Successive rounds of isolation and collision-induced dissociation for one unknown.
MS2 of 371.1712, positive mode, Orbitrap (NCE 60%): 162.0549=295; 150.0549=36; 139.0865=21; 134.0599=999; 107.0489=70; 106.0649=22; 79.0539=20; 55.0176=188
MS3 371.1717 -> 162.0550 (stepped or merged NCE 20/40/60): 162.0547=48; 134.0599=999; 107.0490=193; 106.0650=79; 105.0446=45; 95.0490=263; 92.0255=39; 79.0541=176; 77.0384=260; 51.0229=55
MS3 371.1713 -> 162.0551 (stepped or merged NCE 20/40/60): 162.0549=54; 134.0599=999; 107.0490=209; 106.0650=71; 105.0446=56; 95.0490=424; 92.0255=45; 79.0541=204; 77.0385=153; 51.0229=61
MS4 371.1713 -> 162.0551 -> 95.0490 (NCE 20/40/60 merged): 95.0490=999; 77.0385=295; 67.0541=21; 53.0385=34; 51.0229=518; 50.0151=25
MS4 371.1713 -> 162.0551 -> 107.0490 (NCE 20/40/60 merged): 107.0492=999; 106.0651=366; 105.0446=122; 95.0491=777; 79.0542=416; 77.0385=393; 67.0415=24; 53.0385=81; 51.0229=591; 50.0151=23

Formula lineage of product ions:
C19H23N4O4+ -(C10H15N3O2)-> C9H8NO2+ -(C3HNO)-> C6H7O+
C19H23N4O4+ -(C10H15N3O2)-> C9H8NO2+ -(C2HNO)-> C7H7O+
ADDUCT	[M+H]+
FORMULA	C19H22N4O4
SMILES	Cc1noc(C2CCCN(C(=O)CCN3C(=O)COc4ccccc43)C2)n1
